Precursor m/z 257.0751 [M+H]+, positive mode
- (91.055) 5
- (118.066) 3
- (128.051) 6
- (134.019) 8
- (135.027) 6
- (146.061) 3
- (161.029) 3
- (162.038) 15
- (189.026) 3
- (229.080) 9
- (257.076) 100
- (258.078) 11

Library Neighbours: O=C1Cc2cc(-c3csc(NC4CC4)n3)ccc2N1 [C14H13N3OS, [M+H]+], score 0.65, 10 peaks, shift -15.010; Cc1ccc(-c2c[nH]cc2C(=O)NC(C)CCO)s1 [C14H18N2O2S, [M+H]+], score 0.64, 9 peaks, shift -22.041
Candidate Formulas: C14H12N2OS (+3.1 ppm), C13H14ClFO2 (+4.6 ppm), C6H8F4N6O (-6.8 ppm), C8H15Cl2FN4 (+8.0 ppm), C16H10F2O (-8.4 ppm); 27 CHNOPSFCl formulas within 10 ppm
Formula: C14H12N2OS
Precursor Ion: C14H13N2OS+
Smiles: O=C1Cc2cc(-c3csc(C4CC4)n3)ccc2N1
Instrument: Bruker timsTOF Pro 2
Collision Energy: 20/40/60 eV combined
Ccs: 162.2
